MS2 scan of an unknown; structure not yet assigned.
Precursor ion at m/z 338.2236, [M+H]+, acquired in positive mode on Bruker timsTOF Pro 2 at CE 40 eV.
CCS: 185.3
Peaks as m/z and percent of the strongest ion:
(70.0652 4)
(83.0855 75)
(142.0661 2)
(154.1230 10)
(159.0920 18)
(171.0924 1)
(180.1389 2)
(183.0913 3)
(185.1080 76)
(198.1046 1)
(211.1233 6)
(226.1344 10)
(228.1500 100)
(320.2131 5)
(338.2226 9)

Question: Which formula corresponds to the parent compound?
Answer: C21H27N3O
Question: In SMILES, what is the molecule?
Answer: Cc1cc(N2CCN(C(=O)C3CCCCC3)CC2)nc2ccccc12
Question: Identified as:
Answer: 2-(4-cyclohexanecarbonylpiperazin-1-yl)-4-methylquinoline
